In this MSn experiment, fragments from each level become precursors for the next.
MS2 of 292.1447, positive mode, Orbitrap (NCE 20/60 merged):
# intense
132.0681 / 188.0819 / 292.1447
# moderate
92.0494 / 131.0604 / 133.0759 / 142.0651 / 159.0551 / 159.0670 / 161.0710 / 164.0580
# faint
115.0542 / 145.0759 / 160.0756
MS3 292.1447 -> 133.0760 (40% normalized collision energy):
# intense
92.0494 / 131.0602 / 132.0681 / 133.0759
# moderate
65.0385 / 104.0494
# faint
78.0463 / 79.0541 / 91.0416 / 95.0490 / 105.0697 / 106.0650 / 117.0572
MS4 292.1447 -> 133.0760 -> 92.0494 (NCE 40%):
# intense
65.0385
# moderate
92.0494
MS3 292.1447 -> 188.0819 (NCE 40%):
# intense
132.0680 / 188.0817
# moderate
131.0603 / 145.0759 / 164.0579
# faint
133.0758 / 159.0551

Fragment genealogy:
C18H18N3O+ -(C10H9NO)-> C8H9N2+ -(C2H3N)-> C6H6N+
C18H18N3O+ -(C8H8)-> C10H10N3O+
{"adduct": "[M+H]+", "formula": "C18H17N3O", "smiles": "Cn1cnc2cc(C(=O)N3CCc4ccccc4C3)ccc21"}
